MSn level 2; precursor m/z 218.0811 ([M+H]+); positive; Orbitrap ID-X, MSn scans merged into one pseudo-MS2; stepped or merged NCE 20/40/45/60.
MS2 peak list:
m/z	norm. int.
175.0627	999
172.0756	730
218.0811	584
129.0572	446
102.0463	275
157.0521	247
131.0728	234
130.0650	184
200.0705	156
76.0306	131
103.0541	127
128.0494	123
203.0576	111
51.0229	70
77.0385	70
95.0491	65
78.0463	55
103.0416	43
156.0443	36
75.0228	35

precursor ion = C12H12NO3+
fragments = 175.0627 C10H9NO2+; 172.0756 C11H10NO+; 157.0521 C10H7NO+; 131.0728 C9H9N+; 129.0572 C9H7N+
neutral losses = CH2O2 (formic acid (or H2O + CO)) to 172.0756
formula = C12H11NO3
groups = carboxylic acid; methoxy; benzene ring; pyridine
name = 7-methoxy-2-methylquinoline-3-carboxylic acid
smiles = COc1ccc2cc(C(=O)O)c(C)nc2c1
